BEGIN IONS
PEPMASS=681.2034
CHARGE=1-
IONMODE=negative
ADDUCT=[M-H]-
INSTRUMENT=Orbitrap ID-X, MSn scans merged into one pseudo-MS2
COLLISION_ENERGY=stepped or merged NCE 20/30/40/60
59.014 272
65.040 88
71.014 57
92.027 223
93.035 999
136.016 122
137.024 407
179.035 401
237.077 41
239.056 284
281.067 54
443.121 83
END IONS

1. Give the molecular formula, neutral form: C31H38O17
2. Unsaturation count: 13
3. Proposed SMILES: COc1cc(C=CC(=O)OC2C(O)C(CO)OC2(CO)OC2OC(COC(=O)c3ccc(O)cc3)C(O)C(O)C2O)cc(OC)c1OC
4. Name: Tenuifoliside A
5. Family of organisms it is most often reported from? Polygalaceae
